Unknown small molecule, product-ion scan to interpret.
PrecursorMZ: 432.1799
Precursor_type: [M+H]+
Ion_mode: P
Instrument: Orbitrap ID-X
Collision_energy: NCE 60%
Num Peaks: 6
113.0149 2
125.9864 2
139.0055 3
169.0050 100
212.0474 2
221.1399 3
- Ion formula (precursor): C21H27ClN5O3+
- Key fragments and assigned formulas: 169.0050 C8H6ClO2+
- Neutral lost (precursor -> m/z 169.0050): C13H21N5O
- Determine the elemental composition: C21H26ClN5O3
- Number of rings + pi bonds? 11
- Which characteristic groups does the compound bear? amide, methoxy, benzene ring, piperazine, morpholine, pyrimidine, aryl chloride
- Enter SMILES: c1cc(Cl)cc(C(=O)N2CCN(c3nc(C)cc(N4CCOCC4)n3)CC2)c1OC
